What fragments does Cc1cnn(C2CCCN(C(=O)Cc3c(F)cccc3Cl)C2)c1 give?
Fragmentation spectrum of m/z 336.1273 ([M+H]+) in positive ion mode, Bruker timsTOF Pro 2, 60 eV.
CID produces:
large, above 30% of base peak at m/z 143.0064,84.0812.
medium, 5-30% at m/z 107.0300.
small, below 5% at m/z 108.0370,82.0654,67.0544.
CCS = 172.1
